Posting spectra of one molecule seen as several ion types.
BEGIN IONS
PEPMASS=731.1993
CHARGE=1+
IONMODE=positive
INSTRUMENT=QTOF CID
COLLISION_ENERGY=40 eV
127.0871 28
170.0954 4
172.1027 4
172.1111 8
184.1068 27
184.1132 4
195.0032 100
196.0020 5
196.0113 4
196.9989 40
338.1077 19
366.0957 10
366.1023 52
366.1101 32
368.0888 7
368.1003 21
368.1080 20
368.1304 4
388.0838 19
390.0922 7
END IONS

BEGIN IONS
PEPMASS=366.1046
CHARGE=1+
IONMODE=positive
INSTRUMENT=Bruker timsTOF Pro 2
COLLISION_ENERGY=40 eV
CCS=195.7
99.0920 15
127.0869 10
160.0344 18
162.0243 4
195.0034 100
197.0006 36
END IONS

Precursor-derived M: 365.0960 from 731.1993 as [2M+H]+, 365.0973 from 366.1046 as [M+H]+.
1. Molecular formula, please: C17H20ClN3O2S
2. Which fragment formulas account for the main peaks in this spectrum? from the [2M+H]+ precursor, 195.0032 C10H8ClS+; 184.1068 C8H14N3O2+; 127.0871 C6H11N2O+
3. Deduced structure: Cc1c(CNC(=O)CN2CCN(C)C(=O)C2)sc2ccc(Cl)cc12
